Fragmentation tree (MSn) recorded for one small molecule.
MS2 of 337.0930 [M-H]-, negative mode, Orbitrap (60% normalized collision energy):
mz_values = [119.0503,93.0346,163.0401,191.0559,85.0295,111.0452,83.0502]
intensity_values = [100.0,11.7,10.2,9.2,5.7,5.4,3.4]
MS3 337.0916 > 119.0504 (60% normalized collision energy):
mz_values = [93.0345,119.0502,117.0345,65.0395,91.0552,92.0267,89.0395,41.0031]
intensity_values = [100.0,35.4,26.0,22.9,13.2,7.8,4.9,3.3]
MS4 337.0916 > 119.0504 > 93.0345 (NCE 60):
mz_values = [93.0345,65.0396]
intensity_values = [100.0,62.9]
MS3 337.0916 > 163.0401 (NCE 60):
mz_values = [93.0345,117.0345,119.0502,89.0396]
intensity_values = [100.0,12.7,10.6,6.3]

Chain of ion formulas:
C16H17O8- -(C8H10O7)-> C8H7O- -(C2H2)-> C6H5O-
C16H17O8- -(C7H10O5)-> C9H7O3-
- Formula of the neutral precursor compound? C16H18O8
- Which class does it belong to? Alcohols and polyols
- Please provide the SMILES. O=C(C=Cc1ccc(O)cc1)OC1CC(O)(C(=O)O)CC(O)C1O
- Title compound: 3-p-coumaroylquinic acid
